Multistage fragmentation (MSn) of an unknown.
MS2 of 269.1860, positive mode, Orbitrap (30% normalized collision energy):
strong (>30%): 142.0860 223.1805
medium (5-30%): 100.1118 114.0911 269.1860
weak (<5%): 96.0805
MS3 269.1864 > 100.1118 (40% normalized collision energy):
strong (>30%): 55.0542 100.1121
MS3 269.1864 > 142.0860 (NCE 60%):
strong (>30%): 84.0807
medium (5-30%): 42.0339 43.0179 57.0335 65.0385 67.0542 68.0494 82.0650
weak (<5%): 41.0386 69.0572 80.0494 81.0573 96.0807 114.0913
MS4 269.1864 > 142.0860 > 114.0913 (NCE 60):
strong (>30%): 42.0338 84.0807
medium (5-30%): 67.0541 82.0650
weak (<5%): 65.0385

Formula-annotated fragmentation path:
C14H25N2O3+ -(C8H11NO3)-> C6H14N+
C14H25N2O3+ -(C7H13NO)-> C7H12NO2+ -(CO)-> C6H12NO+
adduct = [M+H]+
formula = C14H24N2O3
smiles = CC1CCN(C(=O)CN2CCCC2(C)C(=O)O)CC1
